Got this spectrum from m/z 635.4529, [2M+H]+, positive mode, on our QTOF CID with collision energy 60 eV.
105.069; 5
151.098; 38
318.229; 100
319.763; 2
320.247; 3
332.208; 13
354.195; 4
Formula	C17H27N5O
Smiles	Cc1nnc2n1CC(C(=O)N1CC=C(C(C)(C)C)CC1)N(C)C2
